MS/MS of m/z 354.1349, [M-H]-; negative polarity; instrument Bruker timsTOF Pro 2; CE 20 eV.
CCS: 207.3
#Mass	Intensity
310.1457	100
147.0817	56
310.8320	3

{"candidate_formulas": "C20H21NO5 (+0.6 ppm), C18H20F3NO3 (+7.5 ppm), C20H22ClN3O (-8.3 ppm); 65 CHNOPSFCl formulas within 10 ppm", "formula": "C20H21NO5", "fragments": "310.1457 C19H20NO3-, 147.0817 C10H11O-", "groups": "carboxylic acid; amide; methoxy; benzene ring", "smiles": "c1ccc2c(c1)OCCC2CC(=O)NCc1ccc(C(=O)O)c(OC)c1"}
